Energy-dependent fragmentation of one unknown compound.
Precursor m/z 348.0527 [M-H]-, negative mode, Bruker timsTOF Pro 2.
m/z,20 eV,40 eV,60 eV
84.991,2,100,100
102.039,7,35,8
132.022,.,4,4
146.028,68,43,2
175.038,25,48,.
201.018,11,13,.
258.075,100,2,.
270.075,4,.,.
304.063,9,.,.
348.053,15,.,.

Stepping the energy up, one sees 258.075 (C12H11F3NO2-) lose its lead to 84.991 (CF3O-).
FRAGMENTS	258.075 C12H11F3NO2-; 175.038 C8H6F3O-; 146.028 C5H8NO2S-; 102.039 C4H8NS-; 84.991 CF3O-
FORMULA	C14H14F3NO4S
SMILES	C1SCCC1(NC(=O)Cc1ccc(OC(F)(F)F)cc1)C(=O)O
NAME	3-{2-[4-(trifluoromethoxy)phenyl]acetamido}thiolane-3-carboxylic acid
